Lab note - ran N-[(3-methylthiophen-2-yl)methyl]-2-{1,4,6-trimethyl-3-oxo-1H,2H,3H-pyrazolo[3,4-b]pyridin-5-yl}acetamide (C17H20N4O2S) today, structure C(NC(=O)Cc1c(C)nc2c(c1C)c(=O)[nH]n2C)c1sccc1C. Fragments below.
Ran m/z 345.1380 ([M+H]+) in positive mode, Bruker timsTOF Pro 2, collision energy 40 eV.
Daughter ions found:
111.0273 100 C6H7S+
113.0233 6
175.0750 3
176.0825 8 C9H10N3O+
177.0891 5
190.0983 62 C10H12N3O+
217.0844 5 C11H11N3O2+
218.0930 23 C11H12N3O2+
219.0900 11
235.1196 16 C11H15N4O2+
247.1193 10 C12H15N4O2+
345.1388 14 C17H21N4O2S+
